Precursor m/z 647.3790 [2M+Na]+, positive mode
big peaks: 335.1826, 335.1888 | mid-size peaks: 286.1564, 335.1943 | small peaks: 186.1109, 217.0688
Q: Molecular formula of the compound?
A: C18H24N4O
Q: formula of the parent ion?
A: C36H48N8NaO2+
Q: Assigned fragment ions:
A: 335.1826 C18H24N4NaO+
Q: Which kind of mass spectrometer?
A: Bruker timsTOF Pro 2
Q: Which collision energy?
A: 40 eV
Q: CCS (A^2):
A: 249.9
